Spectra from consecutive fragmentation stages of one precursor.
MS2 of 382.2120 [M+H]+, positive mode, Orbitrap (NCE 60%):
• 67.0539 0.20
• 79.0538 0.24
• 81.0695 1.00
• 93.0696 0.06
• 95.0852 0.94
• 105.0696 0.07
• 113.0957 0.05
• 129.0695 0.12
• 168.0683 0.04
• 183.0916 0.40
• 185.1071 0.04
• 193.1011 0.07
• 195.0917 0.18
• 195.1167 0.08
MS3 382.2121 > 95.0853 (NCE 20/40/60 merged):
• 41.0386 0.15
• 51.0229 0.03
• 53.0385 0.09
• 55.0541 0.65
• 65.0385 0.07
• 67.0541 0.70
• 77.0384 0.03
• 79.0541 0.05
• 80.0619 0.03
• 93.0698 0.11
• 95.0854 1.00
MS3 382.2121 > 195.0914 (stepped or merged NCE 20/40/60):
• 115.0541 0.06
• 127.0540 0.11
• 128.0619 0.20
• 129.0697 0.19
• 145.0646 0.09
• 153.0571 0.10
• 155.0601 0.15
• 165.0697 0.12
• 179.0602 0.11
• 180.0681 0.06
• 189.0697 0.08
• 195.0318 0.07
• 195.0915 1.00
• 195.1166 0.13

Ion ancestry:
C22H28N3O3+ -(C15H17N3O3)-> C7H11+
C22H28N3O3+ -(C9H17NO3)-> C13H11N2+
Formula	C22H27N3O3
Smiles	COC(=O)CC1CCC(c2ccc(-c3nc(C(N)=O)c(C)nc3C)cc2)CC1
